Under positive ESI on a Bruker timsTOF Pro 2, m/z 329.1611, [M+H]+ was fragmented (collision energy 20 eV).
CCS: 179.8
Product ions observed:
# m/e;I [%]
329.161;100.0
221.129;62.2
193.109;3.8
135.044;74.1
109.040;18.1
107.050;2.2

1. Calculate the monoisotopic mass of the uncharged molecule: 328.1535
2. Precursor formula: C17H21N4O3+
3. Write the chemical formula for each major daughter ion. 221.129 C12H17N2O2+; 193.109 C9H13N4O+; 135.044 C8H7O2+; 109.040 C5H5N2O+
4. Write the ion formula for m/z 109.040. C5H5N2O+
5. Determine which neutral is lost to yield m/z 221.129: C5H4N2O
6. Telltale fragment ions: 135.044 = methylenedioxybenzyl or methoxybenzoyl
7. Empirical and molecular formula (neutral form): C17H20N4O3
8. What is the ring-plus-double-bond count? 10
9. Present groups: amide, methoxy, benzene ring, piperazine, imidazole
10. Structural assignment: COc1cccc(C(=O)N2CCN(C(=O)c3nc[nH]c3C)CC2)c1
